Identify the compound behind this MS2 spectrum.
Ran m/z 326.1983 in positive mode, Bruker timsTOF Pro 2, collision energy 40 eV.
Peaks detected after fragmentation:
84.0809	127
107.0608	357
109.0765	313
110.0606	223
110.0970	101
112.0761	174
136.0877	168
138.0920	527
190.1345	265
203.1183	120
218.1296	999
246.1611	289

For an [M+H]+ ion, the uncharged species has mass 326.1983 - 1.0073 = 325.1910 Da.
Candidates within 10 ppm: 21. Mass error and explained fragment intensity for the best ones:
C15H24FN5O2 -1.2 ppm, 100%
C18H23N5O +2.3 ppm, 100%
C16H28N3O2P -2.7 ppm, 100%
Fragment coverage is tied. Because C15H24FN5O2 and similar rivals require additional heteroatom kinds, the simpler C18H23N5O is chosen (+2.3 ppm; RDBE 10).
Which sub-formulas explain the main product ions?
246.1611 C14H20N3O+, loss of C4H4N2
218.1296 C12H16N3O+, loss of C6H8N2
190.1345 C11H16N3+, loss of C7H8N2O
138.0920 C8H12NO+, loss of C10H12N4
136.0877 C7H10N3+, loss of C11H14N2O
112.0761 C6H10NO+, loss of C12H14N4
110.0606 C6H8NO+, loss of C12H16N4
109.0765 C6H9N2+, loss of C12H15N3O
107.0608 C6H7N2+, loss of C12H17N3O
Fragment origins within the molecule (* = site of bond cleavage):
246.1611 *C(C)N1CCC(C(=O)Nc2ccc(C)cn2)CC1
190.1345 *C1CCN(C(C)c2ncccn2)CC1
138.0920 *C(=O)C1CCN(C(*)C)CC1
112.0761 *C(=O)C1CCN(*)CC1
Confirmed: Cc1ccc(NC(=O)C2CCN(C(C)c3ncccn3)CC2)nc1 (C18H23N5O).
